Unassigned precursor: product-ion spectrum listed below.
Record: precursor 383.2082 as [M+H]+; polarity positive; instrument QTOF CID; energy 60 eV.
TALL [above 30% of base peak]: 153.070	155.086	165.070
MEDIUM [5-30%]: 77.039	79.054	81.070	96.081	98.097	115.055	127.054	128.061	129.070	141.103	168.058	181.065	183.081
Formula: C21H26N4O3
Smiles: NC(=O)NCC1CCCN(C(=O)NCc2ccccc2Oc2ccccc2)C1
Name: 3-[(carbamoylamino)methyl]-N-[(2-phenoxyphenyl)methyl]piperidine-1-carboxamide
